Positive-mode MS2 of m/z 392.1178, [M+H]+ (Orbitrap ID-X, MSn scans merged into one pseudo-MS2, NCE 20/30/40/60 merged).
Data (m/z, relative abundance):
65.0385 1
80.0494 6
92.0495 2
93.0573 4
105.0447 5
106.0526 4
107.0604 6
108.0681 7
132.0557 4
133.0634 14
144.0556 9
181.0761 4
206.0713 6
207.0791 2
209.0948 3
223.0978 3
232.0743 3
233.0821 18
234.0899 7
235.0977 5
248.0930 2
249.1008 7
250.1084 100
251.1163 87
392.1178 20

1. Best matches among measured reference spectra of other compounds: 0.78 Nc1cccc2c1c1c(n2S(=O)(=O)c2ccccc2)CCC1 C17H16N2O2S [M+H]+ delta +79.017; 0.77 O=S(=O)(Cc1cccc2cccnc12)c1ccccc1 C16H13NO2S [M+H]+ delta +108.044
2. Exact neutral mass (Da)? 391.1103
3. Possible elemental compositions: C20H17N5O2S (+0.6 ppm), C12H27ClN3O5PS (+2.0 ppm), C10H20F6N3O4P (+2.5 ppm), C15H23ClF4NO2P (+3.6 ppm), C10H23FN5O6PS (+3.7 ppm); 71 CHNOPSFCl formulas within 5 ppm
4. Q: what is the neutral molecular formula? C20H17N5O2S
5. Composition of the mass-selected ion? C20H18N5O2S+
6. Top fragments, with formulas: 250.1084 C14H12N5+, 235.0977 C14H11N4+, 233.0821 C14H9N4+, 144.0556 C8H6N3+, 108.0681 C6H8N2+, 107.0604 C6H7N2+, 106.0526 C6H6N2+, 105.0447 C6H5N2+
7. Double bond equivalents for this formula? 15
8. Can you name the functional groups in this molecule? aniline nitrogen, sulfonamide, benzene ring
9. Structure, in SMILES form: Nc1ccc(Nc2nc3ccccc3nc2NS(=O)(=O)c2ccccc2)cc1
